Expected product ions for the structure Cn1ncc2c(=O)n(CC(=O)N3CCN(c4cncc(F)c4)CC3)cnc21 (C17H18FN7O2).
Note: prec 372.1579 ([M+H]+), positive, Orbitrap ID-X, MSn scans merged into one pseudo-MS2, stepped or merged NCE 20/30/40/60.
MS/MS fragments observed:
372.1583  3 / 191.0565  100 / 182.1090  8 / 181.0721  36 / 163.0615  81 /
151.0614  31 / 136.0506  2 / 134.0349  16 / 133.0509  76 / 106.0400  3 /
79.0291  4 / 78.0338  9 / 77.0134  5 / 67.0291  3 / 65.0134  2 /
54.0339  2 / 52.0182  5 / 51.0230  9 / 42.0339  2
